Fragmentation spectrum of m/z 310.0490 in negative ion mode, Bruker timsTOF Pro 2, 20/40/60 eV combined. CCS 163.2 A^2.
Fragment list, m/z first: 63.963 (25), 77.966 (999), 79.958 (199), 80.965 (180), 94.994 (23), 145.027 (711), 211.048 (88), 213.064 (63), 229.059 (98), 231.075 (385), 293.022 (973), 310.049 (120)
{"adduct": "[M-H]-", "neutral_losses": "H3N (ammonia) to 293.022", "formula": "C10H12F3N3O3S", "smiles": "NS(=O)(=O)NCCNC(=O)c1ccc(C(F)(F)F)cc1"}
